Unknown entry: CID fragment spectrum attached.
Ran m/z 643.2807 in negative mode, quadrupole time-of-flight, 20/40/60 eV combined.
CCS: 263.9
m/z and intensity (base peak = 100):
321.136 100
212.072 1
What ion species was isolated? [2M-H]-. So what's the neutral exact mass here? 322.1430. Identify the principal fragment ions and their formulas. 321.136 C18H17N4O2-. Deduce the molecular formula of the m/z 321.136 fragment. C18H17N4O2-. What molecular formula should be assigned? C18H18N4O2. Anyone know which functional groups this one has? amide, phenol, benzene ring. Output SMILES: CCc1nnc2n1CCN(C(=O)c1cccc3cc(O)ccc13)C2.
